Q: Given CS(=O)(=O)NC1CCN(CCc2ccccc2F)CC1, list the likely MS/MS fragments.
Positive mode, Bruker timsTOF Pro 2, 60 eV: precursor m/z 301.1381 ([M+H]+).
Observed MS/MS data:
77.039(43), 97.045(4), 102.047(4), 103.055(100), 123.061(29)
Collision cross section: 164.5
